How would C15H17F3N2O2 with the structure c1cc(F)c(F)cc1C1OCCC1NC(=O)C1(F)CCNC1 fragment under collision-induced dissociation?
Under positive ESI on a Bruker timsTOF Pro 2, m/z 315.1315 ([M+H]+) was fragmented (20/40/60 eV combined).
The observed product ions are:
strong (>30%): 315.1322 [C15H18F3N2O2+] 127.0362 182.0783
medium (5-30%): 183.0659 297.1213 [C15H16F3N2O+] 165.0518 116.0516 [C5H7FNO+] 88.0569 [C4H7FN+] 286.1084 [C14H15F3NO2+] 285.1216 [C14H16F3N2O+] 153.0507 [C9H7F2+] 145.0457 [C7H7F2O+] 164.0441 141.0164 194.0784
CCS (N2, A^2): 174.7
